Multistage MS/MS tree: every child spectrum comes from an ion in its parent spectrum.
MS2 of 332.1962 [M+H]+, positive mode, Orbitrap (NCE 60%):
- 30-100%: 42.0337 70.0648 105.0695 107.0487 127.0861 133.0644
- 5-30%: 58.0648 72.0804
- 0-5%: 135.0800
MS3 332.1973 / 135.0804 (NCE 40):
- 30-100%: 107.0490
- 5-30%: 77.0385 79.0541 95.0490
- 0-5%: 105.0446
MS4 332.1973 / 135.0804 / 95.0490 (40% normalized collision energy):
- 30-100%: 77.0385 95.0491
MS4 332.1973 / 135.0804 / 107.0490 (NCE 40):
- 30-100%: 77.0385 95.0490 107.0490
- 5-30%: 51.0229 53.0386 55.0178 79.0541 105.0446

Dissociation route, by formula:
C18H26N3O3+, minus C9H15N3O2 gives C9H11O+, minus C3H4 gives C6H7O+
C18H26N3O3+, minus C9H15N3O2 gives C9H11O+, minus C2H4 gives C7H7O+
formula	C18H25N3O3
smiles	CCOc1ccc(C2CC2NC(=O)N2CC(=O)N(C)C(C)C2)cc1
name	N-[(1R,2S)-2-(4-ethoxyphenyl)cyclopropyl]-3,4-dimethyl-5-oxopiperazine-1-carboxamide
